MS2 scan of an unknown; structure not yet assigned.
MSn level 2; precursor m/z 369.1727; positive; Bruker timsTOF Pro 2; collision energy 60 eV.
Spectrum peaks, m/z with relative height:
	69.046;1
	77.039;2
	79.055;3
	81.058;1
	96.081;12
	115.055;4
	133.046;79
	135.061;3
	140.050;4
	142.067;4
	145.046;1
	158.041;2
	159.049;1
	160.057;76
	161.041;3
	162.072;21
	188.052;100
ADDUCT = [M+H]+
NEUTRAL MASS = 368.1649
PRECURSOR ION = C20H22FN4O2+
FRAGMENTS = 188.052 C11H7FNO+, 162.072 C10H9FN+, 160.057 C10H7FN+, 96.081 C6H10N+
FORMULA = C20H21FN4O2
RDBE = 12
GROUPS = amide; alcohol; benzene ring; imidazole; aryl fluoride
SMILES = O=C(NC1CC(Cn2ccnc2)CC1O)c1c[nH]cc1-c1ccc(F)cc1
